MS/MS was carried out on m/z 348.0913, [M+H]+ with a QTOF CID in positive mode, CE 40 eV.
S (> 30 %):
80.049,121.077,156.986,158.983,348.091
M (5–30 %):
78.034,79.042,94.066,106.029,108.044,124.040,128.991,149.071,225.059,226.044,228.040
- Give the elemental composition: C17H15ClFN3O2
- Write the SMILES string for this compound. c1(C(=O)N2CCN(C(=O)c3ccc(F)c(Cl)c3)CC2)ccncc1
